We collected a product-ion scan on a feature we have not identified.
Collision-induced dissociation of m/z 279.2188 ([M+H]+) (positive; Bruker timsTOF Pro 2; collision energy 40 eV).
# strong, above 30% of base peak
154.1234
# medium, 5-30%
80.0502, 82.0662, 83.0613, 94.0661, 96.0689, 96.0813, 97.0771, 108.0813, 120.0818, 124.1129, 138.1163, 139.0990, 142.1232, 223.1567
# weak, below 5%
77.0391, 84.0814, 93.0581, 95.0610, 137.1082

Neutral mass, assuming [M+H]+: 279.2188 - 1.0073 = 278.2115 Da.
10 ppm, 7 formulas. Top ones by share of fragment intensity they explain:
C12H27FN4O2 -1.0 ppm, 11%
C13H31N2O2P -2.8 ppm, 14%
C15H26N4O +3.1 ppm, 100%
C8H23FN10 +8.6 ppm, 73%
C15H26N4O explains the most fragment signal, so it is taken as the formula (+3.1 ppm, 5 rings plus double bonds).
How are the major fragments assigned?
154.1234 C9H16NO+, loss of C6H11N3
142.1232 C8H16NO+, loss of C7H11N3
139.0990 C6H11N4+, loss of C9H16O
124.1129 C8H14N+, loss of C7H13N3O
120.0818 C8H10N+, loss of C7H17N3O
108.0813 C7H10N+, loss of C8H17N3O
96.0813 C6H10N+, loss of C9H17N3O
94.0661 C6H8N+, loss of C9H19N3O
82.0662 C5H8N+, loss of C10H19N3O
Substructures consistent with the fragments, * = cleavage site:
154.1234 *CN1CC(C)OC(C2CC2)C1
142.1232 *N1CC(C)OC(C2CC2)C1
The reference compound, CC1CN(Cc2cn(C(C)(C)C)nn2)CC(C2CC2)O1, has the formula C15H26N4O.
Stereo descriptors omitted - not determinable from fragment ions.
